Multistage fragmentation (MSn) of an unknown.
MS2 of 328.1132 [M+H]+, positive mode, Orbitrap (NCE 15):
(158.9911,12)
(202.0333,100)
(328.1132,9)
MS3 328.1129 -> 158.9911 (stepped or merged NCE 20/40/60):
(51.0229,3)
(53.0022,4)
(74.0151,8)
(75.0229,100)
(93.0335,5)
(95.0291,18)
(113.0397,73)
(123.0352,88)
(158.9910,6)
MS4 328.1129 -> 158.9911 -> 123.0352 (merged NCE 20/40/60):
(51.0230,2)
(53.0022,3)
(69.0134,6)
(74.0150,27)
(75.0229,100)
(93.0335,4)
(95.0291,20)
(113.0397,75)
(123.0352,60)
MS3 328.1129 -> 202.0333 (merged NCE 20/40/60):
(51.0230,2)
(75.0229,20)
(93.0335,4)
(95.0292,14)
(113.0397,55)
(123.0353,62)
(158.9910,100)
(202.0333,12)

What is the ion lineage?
C14H19FN3O3S+ -(C8H15N3O)-> C6H4FO2S+
C14H19FN3O3S+ -(C6H10N2O)-> C8H9FNO2S+
What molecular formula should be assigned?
C14H18FN3O3S
Give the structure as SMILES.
CN(Cc1noc(C(C)(C)C)n1)S(=O)(=O)c1ccc(F)cc1
Name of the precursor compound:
N-[(5-tert-butyl-1,2,4-oxadiazol-3-yl)methyl]-4-fluoro-N-methylbenzene-1-sulfonamide
